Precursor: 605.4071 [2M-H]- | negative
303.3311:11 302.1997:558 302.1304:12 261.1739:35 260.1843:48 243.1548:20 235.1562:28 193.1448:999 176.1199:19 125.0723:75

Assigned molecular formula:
C16H25N5O
Structure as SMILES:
Cc1noc(C)c1CN1CCCCC1c1n[nH]c(C(C)C)n1
Instrument:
Bruker timsTOF Pro 2
CE:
60 eV
